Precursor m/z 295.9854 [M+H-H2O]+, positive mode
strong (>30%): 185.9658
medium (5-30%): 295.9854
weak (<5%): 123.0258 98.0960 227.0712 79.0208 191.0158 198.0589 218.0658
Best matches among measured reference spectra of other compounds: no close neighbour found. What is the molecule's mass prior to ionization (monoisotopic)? 312.9884. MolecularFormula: C11H12BrN3OS. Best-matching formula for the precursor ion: C11H11BrN3S+. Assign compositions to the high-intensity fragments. 185.9658 C5H5BrN3+, 123.0258 C7H7S+. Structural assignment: OC(CCNc1ncc(Br)cn1)c1ccsc1. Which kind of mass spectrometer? Orbitrap ID-X. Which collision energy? NCE 20.
